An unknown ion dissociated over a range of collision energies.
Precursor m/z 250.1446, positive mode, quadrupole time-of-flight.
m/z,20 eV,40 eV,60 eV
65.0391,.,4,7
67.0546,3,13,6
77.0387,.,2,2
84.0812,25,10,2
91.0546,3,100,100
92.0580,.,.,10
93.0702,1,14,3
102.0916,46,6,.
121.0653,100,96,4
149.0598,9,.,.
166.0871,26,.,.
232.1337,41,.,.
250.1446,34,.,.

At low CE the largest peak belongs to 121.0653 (C8H9O+); by high CE, 91.0546 (C7H7+) is largest.
ADDUCT: [M+H]+
FORMULA: C14H19NO3
SMILES: COc1ccccc1CC(=O)NC1CCC(O)C1
